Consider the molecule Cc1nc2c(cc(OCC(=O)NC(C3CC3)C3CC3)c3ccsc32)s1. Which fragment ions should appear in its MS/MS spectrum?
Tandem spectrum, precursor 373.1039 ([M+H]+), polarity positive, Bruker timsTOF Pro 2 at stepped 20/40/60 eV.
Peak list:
|mass/charge|Height|
|---|---|
|151.9757|7.9|
|152.9830|4.0|
|180.9786|15.2|
|219.9909|4.8|
|220.9974|33.6|
|222.0053|61.8|
|234.0053|3.5|
|279.0269|9.0|
|373.1062|100.0|
